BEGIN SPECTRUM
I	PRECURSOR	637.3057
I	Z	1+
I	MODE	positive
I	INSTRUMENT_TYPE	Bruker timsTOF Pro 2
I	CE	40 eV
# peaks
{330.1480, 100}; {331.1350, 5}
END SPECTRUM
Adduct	[2M+Na]+
Formula	C17H22FNO3
Fragments	330.1480 C17H22FNNaO3+
